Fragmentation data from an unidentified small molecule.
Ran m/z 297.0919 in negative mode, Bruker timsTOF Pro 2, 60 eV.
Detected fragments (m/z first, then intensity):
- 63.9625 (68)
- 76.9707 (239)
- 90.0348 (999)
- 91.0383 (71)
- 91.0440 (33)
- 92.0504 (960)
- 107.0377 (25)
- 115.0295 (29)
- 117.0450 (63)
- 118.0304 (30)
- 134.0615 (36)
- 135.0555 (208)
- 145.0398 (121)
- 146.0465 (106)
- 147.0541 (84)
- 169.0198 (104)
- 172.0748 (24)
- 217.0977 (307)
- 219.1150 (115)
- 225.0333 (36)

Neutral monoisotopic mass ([M-H]-): 297.0919 + 1.0073 = 298.0992 Da
Entry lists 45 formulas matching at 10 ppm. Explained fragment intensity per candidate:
C11H12F2N6O2 +0.7 ppm, 85%
C12H16FN4O2P -1.1 ppm, 83%
C13H18N2O4S +1.5 ppm, 98%
C11H15FN6OS -6.8 ppm, 89%
Peak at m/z 76.9707: consistent with CHO2S- from C13H18N2O4S, impossible for C11H15FN6OS.
Final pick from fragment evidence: C13H18N2O4S, at +1.5 ppm, RDBE 6.
So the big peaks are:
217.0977 C12H13N2O2-, loss of CH4O2S
135.0555 C7H7N2O-, loss of C6H10O3S
92.0504 C6H6N-, loss of C7H11NO4S
90.0348 C6H4N-, loss of C7H13NO4S
76.9707 CHO2S-, loss of C12H16N2O2
These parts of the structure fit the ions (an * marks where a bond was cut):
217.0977 *Nc1cccc(C(=O)NCC2CCCO2)c1
135.0555 *NC(=O)c1cccc(N*)c1
92.0504 *Nc1cccc(*)c1
90.0348 *Nc1cccc(*)c1
Verdict: CS(=O)(=O)Nc1cccc(C(=O)NCC2CCCO2)c1 (formula C13H18N2O4S).
